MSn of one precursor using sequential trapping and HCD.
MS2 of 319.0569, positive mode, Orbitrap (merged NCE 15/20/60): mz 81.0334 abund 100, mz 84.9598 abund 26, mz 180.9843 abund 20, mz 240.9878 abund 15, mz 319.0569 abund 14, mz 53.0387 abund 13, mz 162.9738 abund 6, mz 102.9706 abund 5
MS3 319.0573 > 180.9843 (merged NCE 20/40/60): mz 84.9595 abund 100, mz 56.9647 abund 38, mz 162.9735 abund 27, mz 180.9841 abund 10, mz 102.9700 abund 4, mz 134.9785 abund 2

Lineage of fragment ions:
C15H15N2O2S2+ -(C5H14O2S)-> C10HN2S+
Give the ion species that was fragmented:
[M+H]+
What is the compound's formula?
C15H14N2O2S2
Proposed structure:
c1(=O)c2c3c(sc2nc(SC)n1Cc1ccco1)CCC3
